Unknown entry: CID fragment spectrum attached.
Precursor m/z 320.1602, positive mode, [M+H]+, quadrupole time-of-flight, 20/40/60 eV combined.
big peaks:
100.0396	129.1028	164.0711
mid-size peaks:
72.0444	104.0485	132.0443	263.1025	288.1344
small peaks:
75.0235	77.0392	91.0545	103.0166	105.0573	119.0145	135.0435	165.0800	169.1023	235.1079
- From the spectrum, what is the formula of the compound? C16H21N3O4
- Moieties: ester, amide, methoxy, aniline nitrogen, benzene ring
- Tentative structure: C1(NC(=O)CN(C)C(=O)CNc2ccc(C(=O)OC)cc2)CC1
